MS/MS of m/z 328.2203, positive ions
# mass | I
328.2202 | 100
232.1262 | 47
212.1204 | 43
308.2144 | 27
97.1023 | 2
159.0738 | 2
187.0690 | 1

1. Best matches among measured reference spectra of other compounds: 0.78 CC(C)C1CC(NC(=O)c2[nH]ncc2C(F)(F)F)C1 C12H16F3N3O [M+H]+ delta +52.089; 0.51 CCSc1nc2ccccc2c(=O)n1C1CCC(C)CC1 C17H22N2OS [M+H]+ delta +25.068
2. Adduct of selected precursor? [M+H]+
3. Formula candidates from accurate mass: C12H25N9O2 (-0.3 ppm), C17H27F2N3O (+2.5 ppm), C17H30FN3S (-4.4 ppm), C10H30N7O3P (-5.4 ppm), C16H29N3O4 (-8.5 ppm); 16 CHNOPSFCl formulas within 10 ppm
4. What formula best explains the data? C17H27F2N3O
5. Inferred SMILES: CCN(C(=O)Cc1c(C)nn(C(F)F)c1C)C1CCCCC1C
6. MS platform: Bruker timsTOF Pro 2
7. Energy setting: 20 eV
8. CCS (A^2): 179.1
